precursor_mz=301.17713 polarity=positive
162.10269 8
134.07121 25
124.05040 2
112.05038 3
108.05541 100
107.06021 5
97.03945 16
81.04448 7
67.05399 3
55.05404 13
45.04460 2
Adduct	[M+H]+
Candidate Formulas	C15H20N6O (0.0 ppm), C11H25FN2O6 (+0.6 ppm), C17H23F3O (-0.8 ppm), C10H20F4N6 (+4.3 ppm), C14H24N2O5 (+4.4 ppm); 10 CHNOPSFCl formulas within 5 ppm
Formula	C15H20N6O
Rdbe	9
Smiles	CCOc1cc(NC2CCN(c3cnccn3)CC2)ncn1
Instrument	Orbitrap ID-X
Collision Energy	NCE 60%
